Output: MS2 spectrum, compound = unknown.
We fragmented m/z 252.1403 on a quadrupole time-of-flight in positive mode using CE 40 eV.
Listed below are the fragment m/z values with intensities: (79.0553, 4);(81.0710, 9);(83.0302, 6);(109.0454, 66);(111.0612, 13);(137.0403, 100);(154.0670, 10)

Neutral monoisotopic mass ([M+H]+): 252.1403 - 1.0073 = 251.1330 Da
Elemental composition C14H18FNO2 (+3.5 ppm, RDBE 6), picked from 8 formulas within 10 ppm.
Taking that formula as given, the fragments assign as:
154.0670 C8H9FNO+, loss of C6H10O
137.0403 C8H6FO+, loss of C6H13NO
111.0612 C7H8F+, loss of C7H11NO2
109.0454 C7H6F+, loss of C7H13NO2; fluorobenzyl
81.0710 C6H9+, loss of C8H10FNO2
Interpreted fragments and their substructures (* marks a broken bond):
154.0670 *NC(=O)c1ccc(F)cc1C
137.0403 *C(=O)c1ccc(F)cc1C
111.0612 *c1ccc(F)cc1C
109.0454 *c1ccc(F)cc1C
ID: Cc1cc(F)ccc1C(=O)NC1(CO)CCCC1  FORMULA: C14H18FNO2
